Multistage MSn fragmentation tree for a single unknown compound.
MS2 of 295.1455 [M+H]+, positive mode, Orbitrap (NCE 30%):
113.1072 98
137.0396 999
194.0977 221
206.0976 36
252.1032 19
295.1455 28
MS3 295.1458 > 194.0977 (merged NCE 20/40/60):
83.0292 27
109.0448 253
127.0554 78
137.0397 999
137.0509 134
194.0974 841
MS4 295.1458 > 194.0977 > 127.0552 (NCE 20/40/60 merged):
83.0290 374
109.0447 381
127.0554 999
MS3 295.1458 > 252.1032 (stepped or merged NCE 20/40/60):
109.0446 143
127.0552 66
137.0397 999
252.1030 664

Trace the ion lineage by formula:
C15H20FN2O3+ -(C4H7NO2)-> C11H13FNO+
C15H20FN2O3+ -(C2H5N)-> C13H15FNO3+
formula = C15H19FN2O3
smiles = Cc1cc(C(=O)N2CCCN(CC(=O)O)CC2)ccc1F
name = 2-[4-(4-fluoro-3-methylbenzoyl)-1,4-diazepan-1-yl]acetic acid
